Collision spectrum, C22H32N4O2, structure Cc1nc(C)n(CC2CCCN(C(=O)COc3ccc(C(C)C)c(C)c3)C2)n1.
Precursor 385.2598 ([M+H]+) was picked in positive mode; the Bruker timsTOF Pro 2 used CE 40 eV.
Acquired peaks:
98.0716  15; 98.0966  18; 111.0794  14; 121.0654  39; 133.1020  14;
163.1124  100; 193.1455  30; 195.1611  13; 246.1498  20; 260.2021  22;
288.1965  16; 385.2619  37
